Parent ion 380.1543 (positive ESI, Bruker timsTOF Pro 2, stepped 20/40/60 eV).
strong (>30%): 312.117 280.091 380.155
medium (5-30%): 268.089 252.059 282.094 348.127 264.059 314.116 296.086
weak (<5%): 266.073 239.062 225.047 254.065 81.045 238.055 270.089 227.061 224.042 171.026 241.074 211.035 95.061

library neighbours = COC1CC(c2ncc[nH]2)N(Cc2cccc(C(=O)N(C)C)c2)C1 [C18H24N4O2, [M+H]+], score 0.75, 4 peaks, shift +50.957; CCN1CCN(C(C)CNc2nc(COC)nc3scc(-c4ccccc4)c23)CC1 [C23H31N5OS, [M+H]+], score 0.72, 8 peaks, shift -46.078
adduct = [M+H]+
candidate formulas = C20H21N5OS (+0.9 ppm), C11H25Cl2F2N7O (+1.2 ppm), C17H22FN5O2S (-2.1 ppm), C19H25NO5S (+4.4 ppm), C9H18F5N9O2 (-8.8 ppm); 93 CHNOPSFCl formulas within 10 ppm
formula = C20H21N5OS
fragments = 348.127 C19H18N5S+, 312.117 C17H18N3OS+, 280.091 C16H14N3S+, 268.089 C15H14N3S+, 252.059 C14H10N3S+
neutral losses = CH4O (methanol) to 348.127
smiles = COCc1nc(N(C)CCn2cccn2)c2c(-c3ccccc3)csc2n1
